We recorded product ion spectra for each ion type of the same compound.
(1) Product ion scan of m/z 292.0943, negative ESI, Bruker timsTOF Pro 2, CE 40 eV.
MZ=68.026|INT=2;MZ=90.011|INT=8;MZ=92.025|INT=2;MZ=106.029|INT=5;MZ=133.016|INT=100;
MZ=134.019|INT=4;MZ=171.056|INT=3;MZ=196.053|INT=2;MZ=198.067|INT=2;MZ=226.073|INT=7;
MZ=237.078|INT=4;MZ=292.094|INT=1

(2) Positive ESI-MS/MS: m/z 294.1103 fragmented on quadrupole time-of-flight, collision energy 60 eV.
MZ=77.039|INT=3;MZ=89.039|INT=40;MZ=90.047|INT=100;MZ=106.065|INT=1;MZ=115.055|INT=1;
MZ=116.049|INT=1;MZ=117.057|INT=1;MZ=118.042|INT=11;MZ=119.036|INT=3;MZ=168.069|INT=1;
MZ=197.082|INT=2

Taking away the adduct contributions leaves 293.1016 from 292.0943 as [M-H]-, 293.1030 from 294.1103 as [M+H]+.
MolecularFormula: C14H11N7O
Which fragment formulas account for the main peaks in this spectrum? from the [M+H]+ precursor, 90.047 C7H6+, 89.039 C7H5+, 77.039 C6H5+
Any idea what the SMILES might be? N#Cc1cnn(C(=O)c2ccc(Cn3cncn3)cc2)c1N
